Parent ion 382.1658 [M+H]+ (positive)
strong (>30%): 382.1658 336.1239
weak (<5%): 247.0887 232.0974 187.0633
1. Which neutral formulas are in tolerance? C15H23N7O3S (+0.6 ppm), C14H25ClFN5O4 (+1.6 ppm), C22H23NO5 (+2.4 ppm), C14H28ClN5O3S (-4.2 ppm); 38 CHNOPSFCl formulas within 5 ppm
2. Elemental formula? C22H23NO5
3. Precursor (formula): C22H24NO5+
4. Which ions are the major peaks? 336.1239 C20H18NO4+
5. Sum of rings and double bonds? 12
6. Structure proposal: CCOCCn1ccc2c(OCC(=O)c3ccc(OC)cc3)cccc2c1=O
7. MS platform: Orbitrap ID-X
8. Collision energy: NCE 20%
